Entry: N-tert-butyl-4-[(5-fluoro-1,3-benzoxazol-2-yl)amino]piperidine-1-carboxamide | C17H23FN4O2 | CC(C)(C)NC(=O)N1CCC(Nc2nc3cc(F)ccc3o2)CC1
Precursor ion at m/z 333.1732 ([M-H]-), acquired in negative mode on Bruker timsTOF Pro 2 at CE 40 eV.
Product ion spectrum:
102.023 2 [C6H2N2-]
150.023 100 [C7H3FN2O-]
151.032 3 [C7H4FN2O-]
234.105 45 [C12H13FN3O-]
CCS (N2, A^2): 195.8
